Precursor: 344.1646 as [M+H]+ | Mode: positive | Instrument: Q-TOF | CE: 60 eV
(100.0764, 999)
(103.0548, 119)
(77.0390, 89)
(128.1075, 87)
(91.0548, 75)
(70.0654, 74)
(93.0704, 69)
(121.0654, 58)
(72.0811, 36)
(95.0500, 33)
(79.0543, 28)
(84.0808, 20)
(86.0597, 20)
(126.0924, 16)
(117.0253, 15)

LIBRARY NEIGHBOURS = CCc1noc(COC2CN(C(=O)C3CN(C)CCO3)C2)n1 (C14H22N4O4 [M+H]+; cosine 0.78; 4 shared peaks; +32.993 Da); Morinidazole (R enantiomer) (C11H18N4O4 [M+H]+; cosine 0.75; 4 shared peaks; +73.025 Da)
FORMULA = C15H25N3O4S
GROUPS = tertiary amine, sulfonamide, morpholine, pyrrolidine, furan
SMILES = CC(CN1CCOCC1)NS(=O)(=O)N1CCCC1c1ccco1
